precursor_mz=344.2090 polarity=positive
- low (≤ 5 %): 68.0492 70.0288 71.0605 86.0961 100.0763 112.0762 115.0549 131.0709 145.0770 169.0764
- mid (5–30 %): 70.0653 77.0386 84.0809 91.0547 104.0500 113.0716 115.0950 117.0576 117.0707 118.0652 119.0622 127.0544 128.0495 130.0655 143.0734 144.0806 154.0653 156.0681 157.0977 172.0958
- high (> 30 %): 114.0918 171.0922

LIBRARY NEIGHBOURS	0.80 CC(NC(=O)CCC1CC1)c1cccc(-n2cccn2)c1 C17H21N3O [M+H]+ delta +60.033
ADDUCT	[M+H]+
FORMULA	C18H25N5O2
PRECURSOR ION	C18H26N5O2+
FRAGMENTS	171.0922 C11H11N2+; 157.0977 C7H13N2O2+; 114.0918 C6H12NO+
SMILES	O=C(NCCc1ccn(-c2ccccc2)n1)NCCN1CCOCC1
NAME	1-[2-(morpholin-4-yl)ethyl]-3-[2-(1-phenyl-1H-pyrazol-3-yl)ethyl]urea
INSTRUMENT	Bruker timsTOF Pro 2
COLLISION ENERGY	60 eV
CCS	180.6
